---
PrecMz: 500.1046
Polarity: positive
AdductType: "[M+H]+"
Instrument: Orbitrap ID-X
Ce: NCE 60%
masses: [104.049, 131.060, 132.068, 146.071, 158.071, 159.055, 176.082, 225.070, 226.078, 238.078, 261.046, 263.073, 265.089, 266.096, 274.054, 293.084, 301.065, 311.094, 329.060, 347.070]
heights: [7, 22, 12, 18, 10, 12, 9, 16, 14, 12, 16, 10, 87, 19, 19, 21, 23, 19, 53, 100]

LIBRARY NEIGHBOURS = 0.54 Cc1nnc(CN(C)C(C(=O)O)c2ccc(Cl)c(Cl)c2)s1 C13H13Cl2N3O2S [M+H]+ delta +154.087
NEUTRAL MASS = 499.0978
FORMULA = C24H20Cl2FN5O2
PRECURSOR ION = C24H21Cl2FN5O2+
FRAGMENTS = 329.060 C16H11ClFN4O+, 301.065 C15H11ClFN4+, 265.089 C15H10FN4+
CLASS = Carboxylic acids and derivatives / Carboxylic acid derivatives
NAME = VX-11e
SMILES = Cc1cnc(Nc2ccc(F)cc2Cl)nc1-c1c[nH]c(C(=O)NC(CO)c2cccc(Cl)c2)c1
